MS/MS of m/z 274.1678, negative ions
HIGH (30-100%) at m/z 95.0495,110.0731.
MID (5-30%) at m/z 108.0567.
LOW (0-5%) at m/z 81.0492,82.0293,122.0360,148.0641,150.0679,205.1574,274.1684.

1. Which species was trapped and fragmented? [M-H]-
2. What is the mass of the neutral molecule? 275.1746
3. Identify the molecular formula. C14H21N5O
4. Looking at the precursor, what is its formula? C14H20N5O-
5. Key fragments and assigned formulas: 150.0679 C7H8N3O-; 110.0731 C5H8N3-; 108.0567 C5H6N3-
6. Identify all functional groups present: amide; pyrazole
7. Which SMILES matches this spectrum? n1(C)nc(C)cc1NC(=O)CCc1c(C)nn(C)c1C
8. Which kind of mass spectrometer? Bruker timsTOF Pro 2
9. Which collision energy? 40 eV
10. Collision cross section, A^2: 170.9
